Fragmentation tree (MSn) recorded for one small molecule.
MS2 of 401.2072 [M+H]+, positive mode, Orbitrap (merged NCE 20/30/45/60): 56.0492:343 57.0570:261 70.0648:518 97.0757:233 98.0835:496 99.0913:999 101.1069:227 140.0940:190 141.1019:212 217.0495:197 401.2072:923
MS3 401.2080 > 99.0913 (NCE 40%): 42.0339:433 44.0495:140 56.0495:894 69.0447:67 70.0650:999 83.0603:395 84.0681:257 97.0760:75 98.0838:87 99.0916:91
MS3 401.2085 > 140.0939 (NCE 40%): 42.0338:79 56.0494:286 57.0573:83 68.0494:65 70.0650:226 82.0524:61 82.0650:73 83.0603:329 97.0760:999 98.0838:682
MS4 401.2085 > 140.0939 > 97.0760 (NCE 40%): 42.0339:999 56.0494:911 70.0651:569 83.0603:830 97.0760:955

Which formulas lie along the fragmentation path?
C22H29N2O5+ -(C17H18O5)-> C5H11N2+
C22H29N2O5+ -(C15H17O4)-> C7H12N2O+ -(C2H3O)-> C5H9N2+
Predicted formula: C22H28N2O5. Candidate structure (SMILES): CN1CCN(C(=O)COc2cc3c(c4oc(=O)cc(C)c24)CCC(C)(C)O3)CC1.
